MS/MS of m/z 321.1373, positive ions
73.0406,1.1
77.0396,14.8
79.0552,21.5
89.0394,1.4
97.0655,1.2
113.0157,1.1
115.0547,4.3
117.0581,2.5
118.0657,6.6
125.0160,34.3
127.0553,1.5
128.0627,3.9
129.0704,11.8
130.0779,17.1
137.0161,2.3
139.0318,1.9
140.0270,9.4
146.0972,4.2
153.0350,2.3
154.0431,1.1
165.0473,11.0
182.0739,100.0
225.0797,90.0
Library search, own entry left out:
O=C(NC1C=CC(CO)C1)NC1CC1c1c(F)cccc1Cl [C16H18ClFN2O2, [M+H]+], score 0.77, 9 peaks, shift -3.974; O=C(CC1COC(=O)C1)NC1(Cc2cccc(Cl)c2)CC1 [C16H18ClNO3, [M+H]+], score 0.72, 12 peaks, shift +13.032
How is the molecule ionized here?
[M+H]+
Neutral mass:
320.1292
Empirical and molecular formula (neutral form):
C17H21ClN2O2
Assign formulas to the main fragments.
225.0797 C11H14ClN2O+, 182.0739 C10H13ClN+, 125.0160 C7H6Cl+
Index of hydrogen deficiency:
8
Which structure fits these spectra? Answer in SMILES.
O=C(NCC1(c2ccccc2Cl)CC1)NC1C=CC(CO)C1
MS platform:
Bruker timsTOF Pro 2
Which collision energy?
stepped 20/40/60 eV
CCS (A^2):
170.7
